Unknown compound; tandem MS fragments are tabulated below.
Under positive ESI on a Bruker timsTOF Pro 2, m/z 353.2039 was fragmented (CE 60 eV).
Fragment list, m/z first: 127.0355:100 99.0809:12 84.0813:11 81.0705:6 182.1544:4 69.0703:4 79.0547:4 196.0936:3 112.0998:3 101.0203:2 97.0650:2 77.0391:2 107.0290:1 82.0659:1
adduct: [M+H]+
formula: C19H26F2N2O2
smiles: CN(CC1CCOCC1)C1CCCN(Cc2ccc(F)cc2F)C1=O
